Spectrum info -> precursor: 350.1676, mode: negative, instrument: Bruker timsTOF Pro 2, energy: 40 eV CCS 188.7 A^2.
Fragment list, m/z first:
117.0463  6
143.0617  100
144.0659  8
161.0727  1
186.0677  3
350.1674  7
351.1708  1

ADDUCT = [M-H]-
FORMULA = C21H22FN3O
SMILES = CC(NC(=O)C1(c2ccc(F)cc2)CCCC1)c1nc2ccccc2[nH]1
